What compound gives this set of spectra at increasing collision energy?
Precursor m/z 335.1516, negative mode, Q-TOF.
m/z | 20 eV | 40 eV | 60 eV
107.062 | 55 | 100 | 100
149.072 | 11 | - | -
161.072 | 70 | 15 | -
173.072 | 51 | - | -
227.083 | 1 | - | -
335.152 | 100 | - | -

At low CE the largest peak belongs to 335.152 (C19H19N4O2-); by high CE, 107.062 (C6H7N2-) is largest.
1. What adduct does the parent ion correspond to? [M-H]-
2. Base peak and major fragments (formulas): 173.072 C10H9N2O-, 161.072 C9H9N2O-, 149.072 C8H9N2O-, 107.062 C6H7N2-
3. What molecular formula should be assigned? C19H20N4O2
4. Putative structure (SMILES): c1ccc2c(c1)c(C(=O)NCCC(=O)Nc1ccc(C)cn1)cn2C
5. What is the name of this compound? 3-[(1-methyl-1H-indol-3-yl)formamido]-N-(5-methylpyridin-2-yl)propanamide
